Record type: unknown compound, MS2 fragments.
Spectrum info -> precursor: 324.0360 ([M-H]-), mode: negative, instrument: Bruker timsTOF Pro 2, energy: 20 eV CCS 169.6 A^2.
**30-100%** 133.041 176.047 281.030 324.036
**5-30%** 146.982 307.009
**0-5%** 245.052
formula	C14H10ClF2N3O2
groups	amide, urea, benzene ring, aryl fluoride, aryl chloride
name	N-[3-(carbamoylamino)phenyl]-2-chloro-4,5-difluorobenzamide
smiles	NC(=O)Nc1cccc(NC(=O)c2cc(F)c(F)cc2Cl)c1
